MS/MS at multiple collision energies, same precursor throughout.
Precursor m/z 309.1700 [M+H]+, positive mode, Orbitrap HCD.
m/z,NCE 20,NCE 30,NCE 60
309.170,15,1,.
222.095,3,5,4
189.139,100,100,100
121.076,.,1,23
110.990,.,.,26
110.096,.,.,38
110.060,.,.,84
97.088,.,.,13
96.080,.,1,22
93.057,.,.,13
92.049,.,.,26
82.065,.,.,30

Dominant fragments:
189.139 C12H17N2+, 121.076 C7H9N2+, 110.096 C7H12N+, 110.060 C6H8NO+, 97.088 C6H11N+, 96.080 C6H10N+, 93.057 C6H7N+, 92.049 C6H6N+
Deduce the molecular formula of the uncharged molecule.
C18H20N4O
Please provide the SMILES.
N#Cc1ccnc(OCC2CCN(Cc3cccnc3)CC2)c1
